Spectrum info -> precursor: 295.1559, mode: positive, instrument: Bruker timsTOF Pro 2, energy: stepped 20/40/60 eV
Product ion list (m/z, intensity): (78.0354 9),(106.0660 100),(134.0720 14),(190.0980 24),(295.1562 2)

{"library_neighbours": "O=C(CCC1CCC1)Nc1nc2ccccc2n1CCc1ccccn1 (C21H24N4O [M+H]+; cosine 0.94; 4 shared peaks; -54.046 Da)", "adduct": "[M+H]+", "neutral_mass": "294.1481", "candidate_formulas": "C17H18N4O (+1.9 ppm), C14H19FN4O2 (-2.0 ppm), C9H22N6O3S (+4.1 ppm), C11H20F2N4O3 (-5.9 ppm); 22 CHNOPSFCl formulas within 10 ppm", "formula": "C17H18N4O", "precursor_ion": "C17H19N4O+", "fragments": "190.0980 C10H12N3O+, 134.0720 C7H8N3+, 106.0660 C7H8N+, 78.0354 C5H4N+", "rdbe": "11", "smiles": "CCC(=O)Nc1nc2ccccc2n1CCc1ccccn1"}
